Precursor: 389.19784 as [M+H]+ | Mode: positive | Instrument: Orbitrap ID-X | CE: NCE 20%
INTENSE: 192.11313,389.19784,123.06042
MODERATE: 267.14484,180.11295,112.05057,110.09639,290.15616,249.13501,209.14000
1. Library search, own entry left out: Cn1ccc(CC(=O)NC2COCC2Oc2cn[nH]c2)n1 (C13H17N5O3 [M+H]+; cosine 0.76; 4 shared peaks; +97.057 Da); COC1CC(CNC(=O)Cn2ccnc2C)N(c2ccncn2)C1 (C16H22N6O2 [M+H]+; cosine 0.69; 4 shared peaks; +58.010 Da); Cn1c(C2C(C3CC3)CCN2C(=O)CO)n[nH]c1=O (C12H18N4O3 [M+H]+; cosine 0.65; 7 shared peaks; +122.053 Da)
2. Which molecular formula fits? C20H25FN4O3
3. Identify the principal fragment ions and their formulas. 267.14484 C12H19N4O3+, 192.11313 C10H14N3O+, 180.11295 C9H14N3O+, 123.06042 C8H8F+, 112.05057 C4H6N3O+
4. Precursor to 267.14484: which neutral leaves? C8H7F
5. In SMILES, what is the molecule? Cn1c(C2C(C3CC3)CCN2C(=O)COCCc2cccc(F)c2)n[nH]c1=O
